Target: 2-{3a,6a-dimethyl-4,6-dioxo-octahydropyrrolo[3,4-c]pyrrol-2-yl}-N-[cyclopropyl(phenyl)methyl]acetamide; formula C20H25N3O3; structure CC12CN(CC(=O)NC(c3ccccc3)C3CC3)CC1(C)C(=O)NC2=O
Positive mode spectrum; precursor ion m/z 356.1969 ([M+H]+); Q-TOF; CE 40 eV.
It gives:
91.054[47]
103.055[3]
115.054[4]
116.062[9]
129.070[12]
131.086[100]
181.098[12]
